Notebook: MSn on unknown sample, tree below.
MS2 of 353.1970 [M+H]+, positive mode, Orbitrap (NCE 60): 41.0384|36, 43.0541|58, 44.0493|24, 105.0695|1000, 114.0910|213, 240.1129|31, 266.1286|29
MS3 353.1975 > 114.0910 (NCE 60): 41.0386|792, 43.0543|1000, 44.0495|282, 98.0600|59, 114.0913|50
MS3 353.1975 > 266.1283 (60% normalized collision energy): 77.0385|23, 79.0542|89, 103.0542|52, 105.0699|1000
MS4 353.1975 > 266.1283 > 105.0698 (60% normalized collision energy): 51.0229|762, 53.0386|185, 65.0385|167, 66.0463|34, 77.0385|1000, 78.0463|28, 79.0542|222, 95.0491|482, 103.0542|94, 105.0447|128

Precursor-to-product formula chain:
C20H25N4O2+ -(C14H13N3O)-> C6H12NO+
C20H25N4O2+ -(C4H9NO)-> C16H16N3O+ -(C8H7N3O)-> C8H9+
{"formula": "C20H24N4O2", "smiles": "Cc1cccc(Cn2c(=O)n(CCNC(=O)C(C)C)c3ncccc32)c1", "name": "2-METHYL-N-(2-{1-[(3-METHYLPHENYL)METHYL]-2-OXO-1H,2H,3H-IMIDAZO[4,5-B]PYRIDIN-3-YL}ETHYL)PROPANAMIDE"}
